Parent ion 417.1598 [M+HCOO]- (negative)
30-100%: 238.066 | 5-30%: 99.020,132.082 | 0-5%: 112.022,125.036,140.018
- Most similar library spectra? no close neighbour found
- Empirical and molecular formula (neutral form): C19H24N4O2S
- Precursor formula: C20H25N4O4S-
- Major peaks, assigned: 238.066 C10H12N3O2S-, 132.082 C9H10N-, 99.020 C3H3N2O2-
- Write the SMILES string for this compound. Cc1nc(C)c(C(C)NC(=O)NCC(=O)N2CCCc3ccccc32)s1
- MS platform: Bruker timsTOF Pro 2
- Energy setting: 40 eV
- CCS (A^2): 194.8
